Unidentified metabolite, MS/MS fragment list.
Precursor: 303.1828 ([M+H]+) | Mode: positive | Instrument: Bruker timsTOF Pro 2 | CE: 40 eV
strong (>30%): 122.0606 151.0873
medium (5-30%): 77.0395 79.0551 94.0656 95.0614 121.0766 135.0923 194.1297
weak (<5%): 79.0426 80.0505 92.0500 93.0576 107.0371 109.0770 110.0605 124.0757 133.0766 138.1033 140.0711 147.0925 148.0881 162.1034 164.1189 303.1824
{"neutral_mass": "302.1743", "precursor_ion": "C16H23N4O2+", "formula": "C16H22N4O2", "groups": "alcohol, methoxy, tertiary amine, pyridine, pyrrolidine, pyrazole", "smiles": "COc1cccc(CN2CC(CO)C(c3cnn(C)c3)C2)n1"}
